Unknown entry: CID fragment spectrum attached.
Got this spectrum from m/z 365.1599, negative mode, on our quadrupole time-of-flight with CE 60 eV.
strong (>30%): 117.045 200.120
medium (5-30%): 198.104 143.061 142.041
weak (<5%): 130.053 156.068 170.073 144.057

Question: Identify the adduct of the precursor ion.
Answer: [M-H]-
Question: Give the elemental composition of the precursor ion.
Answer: C18H20F3N4O-
Question: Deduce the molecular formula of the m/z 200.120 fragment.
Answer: C12H14N3-
Question: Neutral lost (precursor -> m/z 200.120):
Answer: C6H6F3NO
Question: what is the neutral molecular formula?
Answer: C18H21F3N4O
Question: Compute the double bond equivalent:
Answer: 9
Question: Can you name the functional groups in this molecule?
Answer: urea; benzene ring; piperidine; imidazole; trifluoromethyl
Question: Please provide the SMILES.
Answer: O=C(NC1CC(C(F)(F)F)C1)N1CCCCC1c1nc2ccccc2[nH]1
